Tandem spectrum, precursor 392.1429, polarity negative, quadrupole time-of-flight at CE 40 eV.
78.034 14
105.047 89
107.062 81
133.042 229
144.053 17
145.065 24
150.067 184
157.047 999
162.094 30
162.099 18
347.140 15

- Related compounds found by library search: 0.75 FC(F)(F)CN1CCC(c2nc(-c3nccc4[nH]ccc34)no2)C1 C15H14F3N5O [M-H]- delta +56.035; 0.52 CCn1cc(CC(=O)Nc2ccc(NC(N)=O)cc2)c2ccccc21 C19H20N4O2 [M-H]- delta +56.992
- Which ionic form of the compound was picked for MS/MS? [M+HCOO]-
- Chemical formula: C18H19F2N3O2
- Main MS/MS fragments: 157.047 C8H7F2O-; 150.067 C7H8N3O-
- Structural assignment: O=C(NCc1cccnc1)NC1CCCc2cc(OC(F)F)ccc21
